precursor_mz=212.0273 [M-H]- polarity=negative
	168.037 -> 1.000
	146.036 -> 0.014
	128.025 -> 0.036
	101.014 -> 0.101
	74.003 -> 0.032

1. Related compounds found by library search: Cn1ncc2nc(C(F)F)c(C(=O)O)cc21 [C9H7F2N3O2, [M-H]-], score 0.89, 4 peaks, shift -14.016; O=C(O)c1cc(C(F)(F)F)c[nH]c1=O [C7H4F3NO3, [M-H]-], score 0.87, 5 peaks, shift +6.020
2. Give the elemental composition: C8H5F2N3O2
3. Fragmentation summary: 168.037 C7H4F2N3-, 128.025 C7H2N3-, 101.014 C6HN2-
4. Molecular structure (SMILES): O=C(O)c1cc2nc(C(F)F)ccn2n1
5. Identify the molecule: 5-(DIFLUOROMETHYL)PYRAZOLO[1,5-A]PYRIMIDINE-2-CARBOXYLIC ACID
6. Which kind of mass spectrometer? Orbitrap ID-X
7. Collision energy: NCE 20
